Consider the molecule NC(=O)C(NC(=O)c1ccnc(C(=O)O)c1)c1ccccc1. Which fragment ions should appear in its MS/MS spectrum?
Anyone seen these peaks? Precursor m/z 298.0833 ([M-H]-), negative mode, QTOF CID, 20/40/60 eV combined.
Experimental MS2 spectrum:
104.0506 (0.06) [C7H6N-]; 132.0452 (0.03) [C8H6NO-]; 183.0924 (0.06) [C12H11N2-]; 211.0876 (1.00) [C13H11N2O-]; 298.0847 (0.17) [C15H12N3O4-]
CCS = 262.5
